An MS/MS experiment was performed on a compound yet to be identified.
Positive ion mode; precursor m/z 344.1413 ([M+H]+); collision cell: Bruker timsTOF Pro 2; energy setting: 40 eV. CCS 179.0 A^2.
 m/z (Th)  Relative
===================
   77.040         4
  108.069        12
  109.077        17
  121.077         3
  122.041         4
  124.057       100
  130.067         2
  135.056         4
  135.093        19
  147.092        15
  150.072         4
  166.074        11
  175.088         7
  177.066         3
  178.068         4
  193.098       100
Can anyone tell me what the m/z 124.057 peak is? C7H7FN+
Chemical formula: C18H18FN3O3
Tentative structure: O=C(CO)Nc1cccc(NC2CCN(c3ccccc3F)C2=O)c1
